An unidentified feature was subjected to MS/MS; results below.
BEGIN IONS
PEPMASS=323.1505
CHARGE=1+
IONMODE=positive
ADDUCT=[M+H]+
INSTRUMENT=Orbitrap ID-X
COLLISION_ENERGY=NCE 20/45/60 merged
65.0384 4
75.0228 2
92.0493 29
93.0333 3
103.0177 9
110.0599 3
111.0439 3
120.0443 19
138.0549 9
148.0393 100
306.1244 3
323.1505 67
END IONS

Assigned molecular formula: C18H18N4O2
Suggested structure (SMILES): CCCn1c(NC(=O)c2cccc(C(N)=O)c2)nc2ccccc21
Give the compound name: Takinib
